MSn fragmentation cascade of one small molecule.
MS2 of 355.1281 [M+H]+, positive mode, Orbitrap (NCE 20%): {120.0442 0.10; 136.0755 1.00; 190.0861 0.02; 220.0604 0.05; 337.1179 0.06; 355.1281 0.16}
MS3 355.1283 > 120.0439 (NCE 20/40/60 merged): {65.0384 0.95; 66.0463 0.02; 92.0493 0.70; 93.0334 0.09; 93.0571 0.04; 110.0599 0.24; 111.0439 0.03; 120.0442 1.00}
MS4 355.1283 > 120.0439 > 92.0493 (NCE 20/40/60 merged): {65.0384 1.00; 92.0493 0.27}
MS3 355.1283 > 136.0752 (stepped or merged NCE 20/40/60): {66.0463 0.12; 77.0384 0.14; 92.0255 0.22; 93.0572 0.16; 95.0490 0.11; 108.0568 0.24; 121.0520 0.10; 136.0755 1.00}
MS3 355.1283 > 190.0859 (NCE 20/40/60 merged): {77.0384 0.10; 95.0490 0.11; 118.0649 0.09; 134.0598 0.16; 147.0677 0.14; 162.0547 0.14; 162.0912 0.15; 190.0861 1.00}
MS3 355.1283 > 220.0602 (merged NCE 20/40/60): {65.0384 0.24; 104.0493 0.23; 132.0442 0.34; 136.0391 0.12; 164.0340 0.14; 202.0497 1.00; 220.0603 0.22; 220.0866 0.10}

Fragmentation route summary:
C19H19N2O5+ -(C12H13NO4)-> C7H6NO+ -(CO)-> C6H6N+
C19H19N2O5+ -(C11H9NO4)-> C8H10NO+
C19H19N2O5+ -(C8H7NO3)-> C11H12NO2+
C19H19N2O5+ -(C8H9NO)-> C11H10NO4+
Determine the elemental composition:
C19H18N2O5
Connectivity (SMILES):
COc1cccc(N2CC(C(=O)Nc3cccc(C(=O)O)c3)CC2=O)c1
